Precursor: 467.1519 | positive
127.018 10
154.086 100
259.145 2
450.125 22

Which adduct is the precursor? [M+NH4]+. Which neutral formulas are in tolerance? C12H17F6N9OS (0.0 ppm), C21H24ClN3O4S (+1.0 ppm), C20H26Cl2FNO5 (+1.9 ppm), C18H28Cl2F3NO2S (+2.4 ppm); 141 CHNOPSFCl formulas within 5 ppm. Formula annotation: C21H24ClN3O4S. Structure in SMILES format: CCC1CC(C(=O)Nc2ccc(C)c(S(=O)(=O)Nc3ccc(Cl)cc3)c2)CC(=O)N1. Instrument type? Orbitrap ID-X. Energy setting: 20% (normalized).
